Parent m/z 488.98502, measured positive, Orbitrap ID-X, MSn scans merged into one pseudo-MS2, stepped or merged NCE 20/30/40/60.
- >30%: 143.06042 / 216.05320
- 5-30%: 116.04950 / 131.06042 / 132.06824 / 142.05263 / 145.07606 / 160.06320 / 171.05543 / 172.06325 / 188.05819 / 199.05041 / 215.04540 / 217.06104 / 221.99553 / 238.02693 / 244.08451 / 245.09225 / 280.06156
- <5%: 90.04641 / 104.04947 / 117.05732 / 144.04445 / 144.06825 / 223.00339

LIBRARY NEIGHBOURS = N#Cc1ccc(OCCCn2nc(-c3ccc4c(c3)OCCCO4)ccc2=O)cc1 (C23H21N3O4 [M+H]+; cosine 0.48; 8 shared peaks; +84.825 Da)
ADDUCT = [M+H]+
FORMULA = C19H15Cl3N2O5S
FRAGMENTS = 245.09225 C13H13N2O3+; 244.08451 C13H12N2O3+; 238.02693 C11H9ClNO3+; 221.99553 C10H5ClNO3+; 217.06104 C11H9N2O3+; 216.05320 C11H8N2O3+; 215.04540 C11H7N2O3+; 144.04445 C9H6NO+
SMILES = O=C(O)c1cc2c(Cl)c(N3CCN(S(=O)(=O)c4c(Cl)cccc4Cl)CC3)ccc2o1
NAME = Vonafexor
